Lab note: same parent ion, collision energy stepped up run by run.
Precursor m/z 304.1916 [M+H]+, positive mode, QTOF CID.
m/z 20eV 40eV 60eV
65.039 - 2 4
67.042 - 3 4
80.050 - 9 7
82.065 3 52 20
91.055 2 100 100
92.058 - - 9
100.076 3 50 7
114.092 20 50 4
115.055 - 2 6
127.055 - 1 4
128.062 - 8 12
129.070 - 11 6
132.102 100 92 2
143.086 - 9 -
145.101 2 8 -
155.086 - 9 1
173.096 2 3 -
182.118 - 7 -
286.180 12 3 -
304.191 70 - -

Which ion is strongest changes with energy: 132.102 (C6H14NO2+) at the low end, 91.055 (C7H7+) at the high end.
Fragmentation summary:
286.180 C18H24NO2+, 132.102 C6H14NO2+, 129.070 C10H9+, 128.062 C10H8+, 114.092 C6H12NO+, 100.076 C5H10NO+, 91.055 C7H7+, 82.065 C5H8N+
Provide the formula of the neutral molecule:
C18H25NO3
SMILES:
COC1CC(CO)N(C(=O)CC2CC(c3ccccc3)C2)C1
Proposed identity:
1-[(2S,4S)-2-(hydroxymethyl)-4-methoxypyrrolidin-1-yl]-2-(3-phenylcyclobutyl)ethan-1-one
